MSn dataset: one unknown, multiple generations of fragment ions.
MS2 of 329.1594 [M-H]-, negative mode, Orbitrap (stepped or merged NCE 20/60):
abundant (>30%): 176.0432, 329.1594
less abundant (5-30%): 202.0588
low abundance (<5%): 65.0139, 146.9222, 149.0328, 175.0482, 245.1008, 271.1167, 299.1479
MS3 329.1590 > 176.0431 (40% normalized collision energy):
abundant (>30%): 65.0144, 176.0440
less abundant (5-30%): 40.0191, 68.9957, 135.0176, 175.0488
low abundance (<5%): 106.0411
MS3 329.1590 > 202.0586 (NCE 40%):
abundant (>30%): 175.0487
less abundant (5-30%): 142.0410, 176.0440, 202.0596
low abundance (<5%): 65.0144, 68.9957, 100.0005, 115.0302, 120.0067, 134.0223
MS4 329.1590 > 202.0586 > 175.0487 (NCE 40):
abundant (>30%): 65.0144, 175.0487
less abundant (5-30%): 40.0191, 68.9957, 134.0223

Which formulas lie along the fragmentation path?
C15H20F3N4O- -(C9H15NO)-> C6H5F3N3-
C15H20F3N4O- -(C7H13NO)-> C8H7F3N3- -(CHN)-> C7H6F3N2-
1. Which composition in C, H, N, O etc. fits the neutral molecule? C15H21F3N4O
2. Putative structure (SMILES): Cc1nc(NC2CCN(C3CCOCC3)C2)cc(C(F)(F)F)n1
